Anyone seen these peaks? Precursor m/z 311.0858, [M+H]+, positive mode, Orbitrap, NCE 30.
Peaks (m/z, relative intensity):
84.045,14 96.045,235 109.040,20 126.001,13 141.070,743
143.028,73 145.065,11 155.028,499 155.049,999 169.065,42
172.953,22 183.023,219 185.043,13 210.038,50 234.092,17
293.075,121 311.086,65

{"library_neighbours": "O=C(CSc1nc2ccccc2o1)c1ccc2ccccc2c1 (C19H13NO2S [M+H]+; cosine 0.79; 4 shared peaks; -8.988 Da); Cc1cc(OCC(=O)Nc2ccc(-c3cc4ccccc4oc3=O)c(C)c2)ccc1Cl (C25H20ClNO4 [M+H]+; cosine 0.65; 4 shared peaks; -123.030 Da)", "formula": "C17H14N2O2S", "class": "Benzenoids > Naphthalenes", "groups": "ketone; thioether; benzene ring; pyrimidine", "smiles": "Cc1cc(=O)nc(SCC(=O)c2cccc3ccccc23)[nH]1"}
